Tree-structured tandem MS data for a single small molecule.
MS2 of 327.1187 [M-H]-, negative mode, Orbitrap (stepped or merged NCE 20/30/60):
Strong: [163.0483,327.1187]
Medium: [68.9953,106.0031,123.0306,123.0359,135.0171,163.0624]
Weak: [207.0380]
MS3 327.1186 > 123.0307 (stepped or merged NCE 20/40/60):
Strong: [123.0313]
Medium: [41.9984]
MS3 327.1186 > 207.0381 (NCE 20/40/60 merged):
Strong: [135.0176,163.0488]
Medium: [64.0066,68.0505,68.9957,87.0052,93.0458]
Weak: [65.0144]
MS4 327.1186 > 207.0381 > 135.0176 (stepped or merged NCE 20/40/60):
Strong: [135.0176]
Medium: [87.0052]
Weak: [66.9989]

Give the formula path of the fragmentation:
C13H14F3N6O- -(C9H11F3N2)-> C4H3N4O-
{"formula": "C13H15F3N6O", "smiles": "FC(F)(F)c1nn(CC)cc1C(=O)Nc1nnc(C)n1C1CC1"}
